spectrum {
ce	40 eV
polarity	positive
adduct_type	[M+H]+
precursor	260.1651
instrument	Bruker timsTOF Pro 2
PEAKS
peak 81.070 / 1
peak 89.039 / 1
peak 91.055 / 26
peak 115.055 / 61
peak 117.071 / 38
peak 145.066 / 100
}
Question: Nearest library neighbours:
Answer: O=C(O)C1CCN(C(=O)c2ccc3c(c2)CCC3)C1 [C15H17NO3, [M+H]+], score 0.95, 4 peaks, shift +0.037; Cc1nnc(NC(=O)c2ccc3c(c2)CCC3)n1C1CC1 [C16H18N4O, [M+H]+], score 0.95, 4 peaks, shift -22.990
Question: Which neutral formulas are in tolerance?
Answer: C9H21N7S (-0.4 ppm), C16H21NO2 (+2.3 ppm), C9H18FN7O (+8.2 ppm); 7 CHNOPSFCl formulas within 10 ppm
Question: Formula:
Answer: C16H21NO2
Question: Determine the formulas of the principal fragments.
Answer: 145.066 C10H9O+; 117.071 C9H9+; 115.055 C9H7+; 91.055 C7H7+
Question: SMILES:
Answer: O=C(c1cccc(C2CC2)c1)N1CCC(CO)CC1
